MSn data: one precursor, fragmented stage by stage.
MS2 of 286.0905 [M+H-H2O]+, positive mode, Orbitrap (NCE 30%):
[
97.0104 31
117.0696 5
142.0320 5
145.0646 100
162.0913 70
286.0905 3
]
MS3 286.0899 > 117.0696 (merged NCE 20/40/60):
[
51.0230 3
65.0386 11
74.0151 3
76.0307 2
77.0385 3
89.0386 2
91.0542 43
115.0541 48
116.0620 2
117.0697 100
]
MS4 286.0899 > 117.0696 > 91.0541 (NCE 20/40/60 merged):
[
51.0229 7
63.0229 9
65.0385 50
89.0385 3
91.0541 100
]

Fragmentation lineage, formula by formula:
C16H16NO2S+ -(C7H7NO2S)-> C9H9+ -(C2H2)-> C7H7+
{"formula": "C16H17NO3S", "smiles": "O=C(Cc1cccs1)NCC1(O)CCOc2ccccc21"}
